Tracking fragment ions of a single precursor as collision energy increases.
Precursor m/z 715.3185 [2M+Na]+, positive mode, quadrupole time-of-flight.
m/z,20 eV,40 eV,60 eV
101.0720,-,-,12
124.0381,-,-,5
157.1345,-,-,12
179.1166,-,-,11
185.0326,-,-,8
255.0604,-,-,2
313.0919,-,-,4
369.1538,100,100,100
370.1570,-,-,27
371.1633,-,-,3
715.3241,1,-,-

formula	C17H22N4O4
name	2-({[3-(1,3-dioxaindan-5-yl)-1,2,4-oxadiazol-5-yl]methyl}(methyl)amino)-N-tert-butylacetamide
smiles	CN(CC(=O)NC(C)(C)C)Cc1nc(-c2ccc3c(c2)OCO3)no1
